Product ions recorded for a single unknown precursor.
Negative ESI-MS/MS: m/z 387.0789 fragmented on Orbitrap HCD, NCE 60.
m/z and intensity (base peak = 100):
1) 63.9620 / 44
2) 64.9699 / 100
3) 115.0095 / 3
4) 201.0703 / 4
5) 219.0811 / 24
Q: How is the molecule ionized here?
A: [M-H]-
Q: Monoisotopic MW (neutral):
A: 388.0860
Q: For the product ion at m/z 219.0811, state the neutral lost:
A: C8H5ClO2
Q: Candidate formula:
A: C16H21ClN2O5S
Q: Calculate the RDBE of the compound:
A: 7
Q: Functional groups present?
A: carboxylic acid; tertiary amine; sulfonamide; benzene ring; morpholine; aryl chloride
Q: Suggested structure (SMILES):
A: Cc1c(Cl)cc(C(=O)O)cc1S(=O)(=O)NCC1(N2CCOCC2)CC1
